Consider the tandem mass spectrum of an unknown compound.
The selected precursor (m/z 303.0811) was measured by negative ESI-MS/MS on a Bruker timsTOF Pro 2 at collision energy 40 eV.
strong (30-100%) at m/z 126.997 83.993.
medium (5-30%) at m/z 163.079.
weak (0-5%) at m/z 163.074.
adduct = [M-H]-
formula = C15H16N2O3S
name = 2-[(2-methylphenyl)methyl]-3-[(1,3-thiazol-4-yl)formamido]propanoic acid
smiles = Cc1ccccc1CC(CNC(=O)c1cscn1)C(=O)O
